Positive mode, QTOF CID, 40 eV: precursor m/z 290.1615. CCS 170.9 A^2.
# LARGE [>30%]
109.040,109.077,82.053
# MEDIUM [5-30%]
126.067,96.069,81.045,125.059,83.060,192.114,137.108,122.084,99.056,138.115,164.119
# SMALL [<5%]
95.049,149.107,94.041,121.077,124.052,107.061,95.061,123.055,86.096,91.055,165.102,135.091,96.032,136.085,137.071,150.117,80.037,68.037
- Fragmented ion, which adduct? [M+H]+
- Determine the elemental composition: C14H19N5O2
- Write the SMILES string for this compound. Cn1cc(OC2CCCC2NC(=O)c2cncn2C)cn1
